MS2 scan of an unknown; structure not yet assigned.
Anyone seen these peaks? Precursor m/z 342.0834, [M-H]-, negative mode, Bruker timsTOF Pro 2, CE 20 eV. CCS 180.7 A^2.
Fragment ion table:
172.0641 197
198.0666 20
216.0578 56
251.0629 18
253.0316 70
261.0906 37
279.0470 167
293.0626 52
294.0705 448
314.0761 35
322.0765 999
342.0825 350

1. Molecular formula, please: C16H14FN5OS
2. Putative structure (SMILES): Cc1ccc(C(=O)Nc2cc(-n3nnnc3C3CC3)ccc2F)s1
3. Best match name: N-[5-(5-cyclopropyl-1H-1,2,3,4-tetrazol-1-yl)-2-fluorophenyl]-5-methylthiophene-2-carboxamide
